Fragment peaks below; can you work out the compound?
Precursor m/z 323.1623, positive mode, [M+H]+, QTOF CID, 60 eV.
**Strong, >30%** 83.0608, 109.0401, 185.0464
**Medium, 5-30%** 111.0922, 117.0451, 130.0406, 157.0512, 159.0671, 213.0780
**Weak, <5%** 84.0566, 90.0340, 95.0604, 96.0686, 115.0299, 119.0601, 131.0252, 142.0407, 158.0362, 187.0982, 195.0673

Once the [M+H]+ adduct is accounted for, M = 323.1623 - 1.0073 = 322.1550 Da.
Tolerance 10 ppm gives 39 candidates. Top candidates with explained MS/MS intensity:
C14H19FN6O2 -1.0 ppm, 65%
C9H20ClFN10 +1.6 ppm, 74%
C17H18N6O +2.5 ppm, 99%
C13H23FN2O6 +3.1 ppm, 69%
Going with C17H18N6O here - most fragments fit it, +2.5 ppm off, RDBE 12.
Given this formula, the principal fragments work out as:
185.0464 C9H5N4O+, loss of C8H14N2
159.0671 C8H7N4+, loss of C9H12N2O
157.0512 C8H5N4+, loss of C9H14N2O
117.0451 C7H5N2+, loss of C10H14N4O
111.0922 C6H11N2+, loss of C11H8N4O
109.0401 C5H5N2O+, loss of C12H14N4
83.0608 C4H7N2+, loss of C13H12N4O
Fragment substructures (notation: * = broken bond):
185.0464 *C(=O)Nc1nc2cc(C#N)ccc2n1*
159.0671 *Nc1nc2cc(C#N)ccc2n1*
157.0512 *Nc1nc2cc(C#N)ccc2n1*
111.0922 *c1cc(C)nn1CC
Verdict: CCn1nc(C)cc1C(=O)Nc1nc2cc(C#N)ccc2n1CC (formula C17H18N6O).
